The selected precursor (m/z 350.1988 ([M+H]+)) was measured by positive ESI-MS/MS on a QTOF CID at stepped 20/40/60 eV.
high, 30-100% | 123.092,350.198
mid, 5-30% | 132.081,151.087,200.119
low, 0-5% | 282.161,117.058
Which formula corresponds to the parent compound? C20H23N5O. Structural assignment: Cc1nn(C)c(C)c1CC(=O)N1CC(n2cccn2)Cc2ccccc21.
